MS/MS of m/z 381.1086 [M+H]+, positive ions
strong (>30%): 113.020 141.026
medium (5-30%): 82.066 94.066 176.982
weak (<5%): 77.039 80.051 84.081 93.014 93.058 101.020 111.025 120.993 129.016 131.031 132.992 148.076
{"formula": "C18H18F2N2O3S", "fragments": "176.982 C6H3F2O2S+, 113.020 C6H3F2+, 94.066 C6H8N+, 82.066 C5H8N+", "rdbe": "10", "smiles": "O=C(Nc1ccccc1)C1CCN(S(=O)(=O)c2cccc(F)c2F)CC1", "instrument": "Bruker timsTOF Pro 2", "collision_energy": "60 eV", "ccs": "181.4"}
